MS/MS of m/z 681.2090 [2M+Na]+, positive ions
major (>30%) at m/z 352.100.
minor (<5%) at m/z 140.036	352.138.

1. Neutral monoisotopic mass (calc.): 329.1097
2. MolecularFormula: C15H20FNO4S
3. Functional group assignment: sulfonamide; benzene ring; aryl fluoride
4. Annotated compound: 3-fluoro-N-(1-methylcyclopropyl)-4-(oxan-4-yloxy)benzene-1-sulfonamide
5. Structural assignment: c1(S(=O)(=O)NC2(C)CC2)ccc(OC2CCOCC2)c(F)c1
6. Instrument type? Bruker timsTOF Pro 2
7. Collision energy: 20/40/60 eV combined
8. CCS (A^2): 268.7
